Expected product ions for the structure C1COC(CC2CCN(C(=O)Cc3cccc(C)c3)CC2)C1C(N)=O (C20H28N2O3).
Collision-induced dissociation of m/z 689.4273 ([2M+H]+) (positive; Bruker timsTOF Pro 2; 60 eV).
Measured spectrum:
105.0704 6
110.0968 3
178.1231 4
195.1494 4
196.1337 42
213.1602 100
260.1649 2
328.1913 14
345.2175 95
Ion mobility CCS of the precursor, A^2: 258.5
